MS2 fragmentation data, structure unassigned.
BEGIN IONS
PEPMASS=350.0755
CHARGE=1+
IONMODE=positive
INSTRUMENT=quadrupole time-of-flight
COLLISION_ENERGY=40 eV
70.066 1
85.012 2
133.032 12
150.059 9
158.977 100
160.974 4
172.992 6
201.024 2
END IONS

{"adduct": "[M+H]+", "formula": "C15H21Cl2NO2S", "smiles": "CC(C)(CNC1CCCS(=O)(=O)C1)c1ccc(Cl)c(Cl)c1"}
